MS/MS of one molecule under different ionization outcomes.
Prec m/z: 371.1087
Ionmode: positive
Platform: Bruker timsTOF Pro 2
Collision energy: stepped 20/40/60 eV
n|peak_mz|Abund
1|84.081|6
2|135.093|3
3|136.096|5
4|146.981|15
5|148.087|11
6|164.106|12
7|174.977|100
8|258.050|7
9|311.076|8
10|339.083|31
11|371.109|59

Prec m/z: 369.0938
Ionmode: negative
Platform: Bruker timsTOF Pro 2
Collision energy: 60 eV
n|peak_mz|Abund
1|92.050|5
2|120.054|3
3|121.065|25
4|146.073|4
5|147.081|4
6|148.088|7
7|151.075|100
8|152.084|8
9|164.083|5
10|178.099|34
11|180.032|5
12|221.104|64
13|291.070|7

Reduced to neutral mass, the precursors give 370.1014 from 371.1087 as [M+H]+; 370.1011 from 369.0938 as [M-H]-.
What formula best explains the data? C16H17ClF2N4O2. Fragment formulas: from the [M-H]- precursor, 291.070 C13H9F2N4O2-, 221.104 C10H13N4O2-, 178.099 C9H12N3O-, 164.083 C8H10N3O-, 148.088 C8H10N3-. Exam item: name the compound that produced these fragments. 1-(2-chloro-4,5-difluorobenzoyl)-2-[3-(methoxymethyl)-1H-1,2,4-triazol-5-yl]piperidine. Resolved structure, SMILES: COCc1n[nH]c(C2CCCCN2C(=O)c2cc(F)c(F)cc2Cl)n1.
